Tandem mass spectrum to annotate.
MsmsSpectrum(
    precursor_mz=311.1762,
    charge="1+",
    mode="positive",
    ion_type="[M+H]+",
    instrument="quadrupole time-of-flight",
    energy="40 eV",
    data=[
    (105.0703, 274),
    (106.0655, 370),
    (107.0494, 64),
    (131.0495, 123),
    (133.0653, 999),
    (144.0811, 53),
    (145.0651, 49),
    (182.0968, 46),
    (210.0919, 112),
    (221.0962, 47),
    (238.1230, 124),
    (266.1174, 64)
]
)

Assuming [M+H]+, what neutral mass results? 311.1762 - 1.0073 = 310.1689 Da.
Accurate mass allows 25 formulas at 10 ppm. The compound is C19H22N2O2 (+2.6 ppm, 10 rings plus double bonds).
Interpretation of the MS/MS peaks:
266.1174 C17H16NO2+, loss of dimethylamine or ethylamine (C2H7N)
238.1230 C16H16NO+, loss of C3H7NO
210.0919 C14H12NO+, loss of C5H11NO
133.0653 C9H9O+, loss of C10H14N2O
131.0495 C9H7O+, loss of C10H16N2O
106.0655 C7H8N+, loss of C12H15NO2
105.0703 C8H9+, loss of C11H14N2O2
Fragment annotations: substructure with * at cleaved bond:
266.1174 *Cc1ccccc1NC(=O)C1CCOc2ccccc21
133.0653 *C1CCOc2ccccc21
131.0495 *C1CCOc2ccccc21
Spectrum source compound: CCNCc1ccccc1NC(=O)C1CCOc2ccccc21, C19H22N2O2.
